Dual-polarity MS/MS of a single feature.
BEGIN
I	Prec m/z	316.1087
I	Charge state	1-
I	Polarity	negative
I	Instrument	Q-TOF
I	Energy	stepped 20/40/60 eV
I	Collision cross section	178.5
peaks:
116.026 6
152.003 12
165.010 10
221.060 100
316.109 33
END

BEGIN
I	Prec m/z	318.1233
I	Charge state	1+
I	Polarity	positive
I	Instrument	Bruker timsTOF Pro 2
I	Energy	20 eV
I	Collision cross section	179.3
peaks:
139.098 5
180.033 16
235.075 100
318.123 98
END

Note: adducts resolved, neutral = 317.1160 from 316.1087 as [M-H]-, 317.1160 from 318.1233 as [M+H]+.
Q: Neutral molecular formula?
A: C14H16ClN7
Q: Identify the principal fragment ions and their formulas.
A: from the [M+H]+ precursor, 235.075 C11H12ClN4+; 180.033 C8H7ClN3+; 139.098 C6H11N4+
Q: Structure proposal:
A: Cc1nc(CN2CCN(c3ncc(C#N)cc3Cl)CC2)n[nH]1
